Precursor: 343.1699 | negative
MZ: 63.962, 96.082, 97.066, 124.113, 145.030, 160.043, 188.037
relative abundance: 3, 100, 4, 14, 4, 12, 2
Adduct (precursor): [M-H]-. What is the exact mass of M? 344.1770. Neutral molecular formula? C16H28N2O4S. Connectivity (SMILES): O=C(NCC1CCS(=O)(=O)CC1)N1CCOCC(C2CCC2)C1. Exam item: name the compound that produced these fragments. 6-cyclobutyl-N-[(1,1-dioxo-1lambda6-thian-4-yl)methyl]-1,4-oxazepane-4-carboxamide. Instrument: Bruker timsTOF Pro 2. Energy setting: 40 eV. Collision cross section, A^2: 183.3.
